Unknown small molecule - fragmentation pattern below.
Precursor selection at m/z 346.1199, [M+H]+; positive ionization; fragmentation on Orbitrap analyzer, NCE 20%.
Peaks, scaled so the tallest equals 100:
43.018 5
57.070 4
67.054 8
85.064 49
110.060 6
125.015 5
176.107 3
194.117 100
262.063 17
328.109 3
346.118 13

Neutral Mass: 345.1132
Precursor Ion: C19H21ClNO3+
Formula: C19H20ClNO3
Rdbe: 10
Smiles: C1COC(COc2ccccc2NC(=O)Cc2ccc(Cl)cc2)C1
